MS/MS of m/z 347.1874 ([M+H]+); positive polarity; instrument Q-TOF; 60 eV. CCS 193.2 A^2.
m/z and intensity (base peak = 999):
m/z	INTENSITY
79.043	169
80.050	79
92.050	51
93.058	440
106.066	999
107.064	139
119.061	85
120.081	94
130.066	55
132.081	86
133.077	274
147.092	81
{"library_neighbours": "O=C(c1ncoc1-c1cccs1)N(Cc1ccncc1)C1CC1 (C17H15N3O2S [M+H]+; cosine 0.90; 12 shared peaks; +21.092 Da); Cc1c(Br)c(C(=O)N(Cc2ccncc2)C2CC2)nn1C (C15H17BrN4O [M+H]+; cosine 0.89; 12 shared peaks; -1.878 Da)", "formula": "C21H22N4O", "fragments": "147.092 C9H11N2+; 133.077 C8H9N2+; 132.081 C9H10N+; 120.081 C8H10N+; 119.061 C7H7N2+; 106.066 C7H8N+; 93.058 C6H7N+; 79.043 C5H5N+", "smiles": "N#Cc1ccc(N2CCCC(N(Cc3ccncc3)C3CC3)C2=O)cc1"}
